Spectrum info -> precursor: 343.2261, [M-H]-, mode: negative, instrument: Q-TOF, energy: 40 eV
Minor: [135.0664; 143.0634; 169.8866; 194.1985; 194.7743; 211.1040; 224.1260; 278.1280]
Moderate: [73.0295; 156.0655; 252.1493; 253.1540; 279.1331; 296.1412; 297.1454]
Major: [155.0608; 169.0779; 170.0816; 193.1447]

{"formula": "C18H28N6O", "groups": "amide; piperidine; pyrazole", "smiles": "Cc1nn(C)c(C)c1CC(=O)N1CCCCC1c1n[nH]c(C(C)C)n1"}
